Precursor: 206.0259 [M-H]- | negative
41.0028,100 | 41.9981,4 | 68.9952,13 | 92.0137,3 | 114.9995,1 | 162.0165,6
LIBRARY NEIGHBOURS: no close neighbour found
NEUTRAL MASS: 207.0332
FORMULA: C10H6FNO3
RDBE: 8
SMILES: O=C(O)c1cc(-c2ccc(F)cc2)no1
INSTRUMENT: Orbitrap ID-X
COLLISION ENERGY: NCE 60%
